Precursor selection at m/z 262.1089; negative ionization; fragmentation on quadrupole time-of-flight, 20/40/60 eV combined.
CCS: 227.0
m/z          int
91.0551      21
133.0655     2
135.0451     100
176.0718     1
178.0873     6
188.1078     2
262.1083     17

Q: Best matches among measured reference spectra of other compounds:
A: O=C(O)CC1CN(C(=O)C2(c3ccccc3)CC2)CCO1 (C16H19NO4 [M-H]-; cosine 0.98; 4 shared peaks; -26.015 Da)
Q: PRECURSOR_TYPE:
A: [M-H]-
Q: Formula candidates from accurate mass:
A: C7H17N7O2S (-1.0 ppm), C14H17NO4 (+1.6 ppm), C9H17F4NO3 (+6.5 ppm); 14 CHNOPSFCl formulas within 10 ppm
Q: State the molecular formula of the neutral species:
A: C14H17NO4
Q: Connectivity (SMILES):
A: Cc1cccc(C(=O)N2CCOC(CC(=O)O)C2)c1
Q: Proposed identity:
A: 2-[4-(3-methylbenzoyl)morpholin-2-yl]acetic acid
